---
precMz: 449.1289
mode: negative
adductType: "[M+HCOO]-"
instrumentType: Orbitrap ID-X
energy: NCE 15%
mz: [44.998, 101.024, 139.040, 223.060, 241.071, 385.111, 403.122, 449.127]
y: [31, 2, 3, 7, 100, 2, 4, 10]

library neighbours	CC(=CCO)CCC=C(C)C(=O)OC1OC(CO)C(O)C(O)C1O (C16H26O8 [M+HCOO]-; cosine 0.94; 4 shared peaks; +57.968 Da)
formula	C17H24O11
precursor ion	C18H25O13-
class	Lipids and lipid-like molecules > Prenol lipids > Terpene glycosides
np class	Terpenoids / Monoterpenoids
groups	ester, ketone, alcohol, methoxy, glycoside
name	Hastatoside
smiles	COC(=O)C1=COC(OC2OC(CO)C(O)C(O)C2O)C2C(C)CC(=O)C12O
main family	Verbenaceae
